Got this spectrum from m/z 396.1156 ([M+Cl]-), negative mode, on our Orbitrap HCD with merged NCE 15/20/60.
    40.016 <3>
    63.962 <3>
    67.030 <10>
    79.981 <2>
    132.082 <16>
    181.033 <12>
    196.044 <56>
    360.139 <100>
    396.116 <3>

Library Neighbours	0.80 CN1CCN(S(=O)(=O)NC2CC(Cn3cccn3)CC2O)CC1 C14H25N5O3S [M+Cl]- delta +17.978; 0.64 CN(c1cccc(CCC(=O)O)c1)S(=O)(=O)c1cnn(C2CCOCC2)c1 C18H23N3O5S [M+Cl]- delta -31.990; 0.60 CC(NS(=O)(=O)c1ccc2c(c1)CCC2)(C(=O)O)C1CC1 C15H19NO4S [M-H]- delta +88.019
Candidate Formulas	C18H23N3O3S (+0.5 ppm), C15H24FN3O4S (-2.6 ppm), C11H17F6N7 (+3.4 ppm), C15H21F2N3O5 (+3.5 ppm), C15H30ClF2NS2 (-4.0 ppm); 40 CHNOPSFCl formulas within 5 ppm
Formula	C18H23N3O3S
Precursor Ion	C18H23ClN3O3S-
Neutral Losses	ClH (hydrogen chloride) to 360.139
Smiles	O=S(=O)(NC1CC(Cn2cccn2)CC1O)c1cccc(C2CC2)c1
